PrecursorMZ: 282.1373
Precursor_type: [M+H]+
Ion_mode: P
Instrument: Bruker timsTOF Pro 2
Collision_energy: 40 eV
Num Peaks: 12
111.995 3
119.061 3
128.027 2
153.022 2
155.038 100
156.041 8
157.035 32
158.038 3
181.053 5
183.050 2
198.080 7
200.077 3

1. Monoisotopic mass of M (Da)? 281.1295
2. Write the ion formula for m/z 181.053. C9H10ClN2+
3. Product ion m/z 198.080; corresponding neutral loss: C5H8O
4. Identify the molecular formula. C14H20ClN3O
5. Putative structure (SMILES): CCCCC(=O)N1CCN(c2ccc(Cl)cn2)CC1
